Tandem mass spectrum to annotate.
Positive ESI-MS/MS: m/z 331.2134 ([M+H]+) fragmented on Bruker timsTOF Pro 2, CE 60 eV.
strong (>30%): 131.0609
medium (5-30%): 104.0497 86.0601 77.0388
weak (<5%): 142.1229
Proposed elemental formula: C18H26N4O2
Report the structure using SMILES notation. CN(CCN1CCOC(C)(C)C1)C(=O)Cn1cc2ccccc2n1
